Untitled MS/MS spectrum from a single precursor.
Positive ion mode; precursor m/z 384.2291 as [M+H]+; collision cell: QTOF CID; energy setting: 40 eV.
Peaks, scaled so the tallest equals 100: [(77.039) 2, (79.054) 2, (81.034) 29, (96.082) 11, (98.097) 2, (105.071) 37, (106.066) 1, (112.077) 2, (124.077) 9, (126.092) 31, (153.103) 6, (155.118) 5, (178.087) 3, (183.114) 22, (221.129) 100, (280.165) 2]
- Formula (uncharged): C22H29N3O3
- Compound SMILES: CN(C(=O)CN1CCC(C(=O)NCc2ccco2)CC1)C(C)c1ccccc1
- Record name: N-[(furan-2-yl)methyl]-1-{[methyl(1-phenylethyl)carbamoyl]methyl}piperidine-4-carboxamide
